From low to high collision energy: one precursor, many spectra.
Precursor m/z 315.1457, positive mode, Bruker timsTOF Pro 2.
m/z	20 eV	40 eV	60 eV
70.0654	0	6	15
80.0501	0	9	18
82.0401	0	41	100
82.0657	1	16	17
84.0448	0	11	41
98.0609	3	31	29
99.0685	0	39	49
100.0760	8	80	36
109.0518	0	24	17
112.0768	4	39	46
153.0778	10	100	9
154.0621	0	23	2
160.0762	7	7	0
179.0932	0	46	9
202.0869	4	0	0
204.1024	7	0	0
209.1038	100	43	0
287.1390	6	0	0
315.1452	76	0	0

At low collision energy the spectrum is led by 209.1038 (C9H13N4O2+); at high energy, 82.0401 (C3H4N3+) takes over.
Adduct	[M+H-H2O]+
Fragments	209.1038 C9H13N4O2+, 179.0932 C8H11N4O+, 153.0778 C6H9N4O+, 112.0768 C6H10NO+, 109.0518 C4H5N4+, 100.0760 C5H10NO+, 98.0609 C5H8NO+, 84.0448 C4H6NO+
Formula	C16H20N4O4
Smiles	O=C(COc1ccc(CO)cc1)N1CCOC(Cn2ccnn2)C1
